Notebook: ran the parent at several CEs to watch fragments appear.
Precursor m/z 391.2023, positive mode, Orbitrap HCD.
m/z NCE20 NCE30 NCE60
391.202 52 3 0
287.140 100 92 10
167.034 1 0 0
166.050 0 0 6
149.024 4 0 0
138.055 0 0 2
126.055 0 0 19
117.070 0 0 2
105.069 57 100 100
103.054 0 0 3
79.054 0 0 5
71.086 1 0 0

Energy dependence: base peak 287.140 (C16H19N2O3+) at low CE -> 105.069 (C8H9+) at high CE.
Q: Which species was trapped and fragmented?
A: [M+H]+
Q: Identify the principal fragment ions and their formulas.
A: 287.140 C16H19N2O3+, 126.055 C6H8NO2+, 105.069 C8H9+
Q: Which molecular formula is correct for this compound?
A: C24H26N2O3
Q: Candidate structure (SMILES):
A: Cc1ccc(COc2cn(CC(=O)NCCc3ccccc3)c(C)cc2=O)cc1
